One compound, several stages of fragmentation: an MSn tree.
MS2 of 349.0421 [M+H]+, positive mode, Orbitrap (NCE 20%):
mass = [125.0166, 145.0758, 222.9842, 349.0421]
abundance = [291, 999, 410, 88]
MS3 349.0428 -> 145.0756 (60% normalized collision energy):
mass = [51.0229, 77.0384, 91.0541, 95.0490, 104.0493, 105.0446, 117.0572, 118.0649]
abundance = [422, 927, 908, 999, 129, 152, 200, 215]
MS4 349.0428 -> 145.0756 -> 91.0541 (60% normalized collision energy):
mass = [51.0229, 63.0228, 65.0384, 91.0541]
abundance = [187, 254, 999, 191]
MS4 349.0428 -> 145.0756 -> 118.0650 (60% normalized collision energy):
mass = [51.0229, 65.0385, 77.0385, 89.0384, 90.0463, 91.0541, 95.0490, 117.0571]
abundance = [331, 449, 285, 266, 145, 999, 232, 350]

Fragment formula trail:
C14H13N4O3S2+ -(C5H4N2O3S2)-> C9H9N2+ -(C2H2N2)-> C7H7+
C14H13N4O3S2+ -(C5H4N2O3S2)-> C9H9N2+ -(CHN)-> C8H8N+
Formula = C14H12N4O3S2
Smiles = Cc1ncc(C(=O)NS(=O)(=O)c2cnn(-c3ccccc3)c2)s1
